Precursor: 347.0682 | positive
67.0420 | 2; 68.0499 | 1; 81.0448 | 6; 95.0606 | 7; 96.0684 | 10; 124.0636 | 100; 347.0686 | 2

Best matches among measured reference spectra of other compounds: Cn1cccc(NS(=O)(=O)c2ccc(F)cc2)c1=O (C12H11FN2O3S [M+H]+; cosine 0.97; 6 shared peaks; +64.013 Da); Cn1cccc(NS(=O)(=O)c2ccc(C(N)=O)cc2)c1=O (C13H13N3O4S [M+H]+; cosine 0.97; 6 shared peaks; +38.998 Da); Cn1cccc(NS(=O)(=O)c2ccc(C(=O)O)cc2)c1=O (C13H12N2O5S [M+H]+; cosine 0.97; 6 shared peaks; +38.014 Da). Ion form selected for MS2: [M+H]+. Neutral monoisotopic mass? 346.0599. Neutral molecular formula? C14H13F3N2O3S. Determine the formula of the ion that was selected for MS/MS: C14H14F3N2O3S+. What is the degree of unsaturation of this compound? 8. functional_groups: sulfonamide; benzene ring; pyridine; trifluoromethyl. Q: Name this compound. 2-methyl-N-(1-methyl-2-oxo-1,2-dihydropyridin-3-yl)-5-(trifluoromethyl)benzene-1-sulfonamide. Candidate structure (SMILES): Cc1ccc(C(F)(F)F)cc1S(=O)(=O)Nc1cccn(C)c1=O. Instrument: Bruker timsTOF Pro 2. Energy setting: 20/40/60 eV combined. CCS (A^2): 166.9.
